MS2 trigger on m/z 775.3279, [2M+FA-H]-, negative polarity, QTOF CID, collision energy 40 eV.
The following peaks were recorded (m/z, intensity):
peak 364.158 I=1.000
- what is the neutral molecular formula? C20H20FN5O
- Key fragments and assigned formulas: 364.158 C20H19FN5O-
